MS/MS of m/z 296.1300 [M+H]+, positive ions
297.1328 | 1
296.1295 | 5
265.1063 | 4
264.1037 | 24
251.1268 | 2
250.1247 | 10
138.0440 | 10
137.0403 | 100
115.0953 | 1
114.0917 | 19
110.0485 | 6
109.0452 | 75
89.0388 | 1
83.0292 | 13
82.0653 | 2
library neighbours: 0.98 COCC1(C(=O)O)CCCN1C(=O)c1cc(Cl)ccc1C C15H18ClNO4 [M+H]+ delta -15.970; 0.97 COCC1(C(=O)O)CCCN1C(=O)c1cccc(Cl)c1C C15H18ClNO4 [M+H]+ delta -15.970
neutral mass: 295.1220
formula: C15H18FNO4
fragments: 264.1037 C14H15FNO3+, 137.0403 C8H6FO+, 109.0452 C7H6F+
diagnostic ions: 109.0452 = fluorobenzyl
name: 1-(3-fluoro-2-methylbenzoyl)-2-(methoxymethyl)pyrrolidine-2-carboxylic acid
smiles: N1(C(=O)c2cccc(F)c2C)CCCC1(COC)C(=O)O
instrument: Bruker timsTOF Pro 2
collision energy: stepped 20/40/60 eV
ccs: 159.8
